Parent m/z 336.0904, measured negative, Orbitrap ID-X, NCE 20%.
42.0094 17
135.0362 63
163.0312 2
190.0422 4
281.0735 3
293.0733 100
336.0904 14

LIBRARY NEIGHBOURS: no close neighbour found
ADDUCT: [M-H]-
FORMULA: C17H12FN5O2
GROUPS: amide, benzene ring, furan, aryl fluoride
SMILES: O=C(NCc1nnnn1-c1ccc(F)cc1)c1cc2ccccc2o1
